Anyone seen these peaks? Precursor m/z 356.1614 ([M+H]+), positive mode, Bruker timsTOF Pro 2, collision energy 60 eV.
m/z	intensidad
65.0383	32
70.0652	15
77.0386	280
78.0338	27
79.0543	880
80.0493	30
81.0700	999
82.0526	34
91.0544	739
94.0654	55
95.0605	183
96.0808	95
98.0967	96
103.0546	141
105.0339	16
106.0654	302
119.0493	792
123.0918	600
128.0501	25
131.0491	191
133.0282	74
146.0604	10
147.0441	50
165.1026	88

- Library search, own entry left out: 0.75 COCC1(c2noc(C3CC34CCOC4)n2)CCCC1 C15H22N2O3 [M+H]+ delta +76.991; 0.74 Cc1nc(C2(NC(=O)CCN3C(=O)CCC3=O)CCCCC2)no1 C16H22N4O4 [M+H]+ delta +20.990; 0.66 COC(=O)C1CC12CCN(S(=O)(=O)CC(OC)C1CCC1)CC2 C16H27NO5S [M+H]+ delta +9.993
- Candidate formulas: C10H23FN7O4P (+2.3 ppm), C19H21N3O4 (+2.6 ppm), C12H23F6N3S (+6.9 ppm), C10H20F3N9S (+7.5 ppm), C18H24F2NO2P (+8.0 ppm); 57 CHNOPSFCl formulas within 10 ppm
- Identify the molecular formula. C19H21N3O4
- Top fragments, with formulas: 131.0491 C9H7O+, 123.0918 C7H11N2+, 119.0493 C8H7O+, 106.0654 C7H8N+, 91.0544 C7H7+, 81.0700 C6H9+, 79.0543 C6H7+, 77.0386 C6H5+
- What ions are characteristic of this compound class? 91.0544 = benzyl/tropylium; 77.0386 = phenyl
- Rings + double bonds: 11
- Assigned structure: C1c2ccccc2C(=O)OC1C(=O)NC1(c2noc(C)n2)CCCCC1
